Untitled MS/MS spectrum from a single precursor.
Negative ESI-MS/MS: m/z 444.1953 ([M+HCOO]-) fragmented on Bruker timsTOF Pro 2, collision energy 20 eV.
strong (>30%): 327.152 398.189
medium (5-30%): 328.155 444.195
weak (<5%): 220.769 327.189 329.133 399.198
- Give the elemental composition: C22H26FN3O3
- SMILES: NC(=O)CCN(Cc1ccccc1)C(=O)CN1CCOC(c2ccc(F)cc2)C1
